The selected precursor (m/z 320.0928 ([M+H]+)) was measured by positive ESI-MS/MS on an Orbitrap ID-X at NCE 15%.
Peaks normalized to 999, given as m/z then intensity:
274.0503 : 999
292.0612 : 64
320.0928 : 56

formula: C19H13NO4
class: Anthracenes
groups: ester, ketone, benzene ring, pyridine
smiles: c1cccc2c1-c1c(C(=O)OCC)c(=O)[nH]c3cccc(c13)C2=O
name: NQDI-1
